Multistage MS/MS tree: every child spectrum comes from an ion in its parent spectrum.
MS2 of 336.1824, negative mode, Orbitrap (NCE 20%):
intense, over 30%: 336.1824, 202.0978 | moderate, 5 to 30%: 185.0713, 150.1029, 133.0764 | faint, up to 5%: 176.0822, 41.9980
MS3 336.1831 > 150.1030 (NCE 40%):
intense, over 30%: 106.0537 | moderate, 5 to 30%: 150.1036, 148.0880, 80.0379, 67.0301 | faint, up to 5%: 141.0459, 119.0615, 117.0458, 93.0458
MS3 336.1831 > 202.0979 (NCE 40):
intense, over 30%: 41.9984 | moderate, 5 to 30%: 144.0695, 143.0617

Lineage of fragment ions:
C19H22N5O- -(C11H10N2O)-> C8H12N3-
C19H22N5O- -(C8H10N2)-> C11H12N3O-
Question: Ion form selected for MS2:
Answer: [M-H]-
Question: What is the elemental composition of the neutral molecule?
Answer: C19H23N5O
Question: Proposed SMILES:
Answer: CCc1nc2ccccc2n1CC(=O)N1CCCCC1c1ncc[nH]1
